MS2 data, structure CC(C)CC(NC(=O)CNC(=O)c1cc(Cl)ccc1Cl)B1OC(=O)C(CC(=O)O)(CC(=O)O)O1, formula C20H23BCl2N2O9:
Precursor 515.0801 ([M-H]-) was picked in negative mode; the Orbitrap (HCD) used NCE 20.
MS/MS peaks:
30-100% | 111.0079,515.0787
5-30% | 154.9977,173.0079,286.1089,341.0621
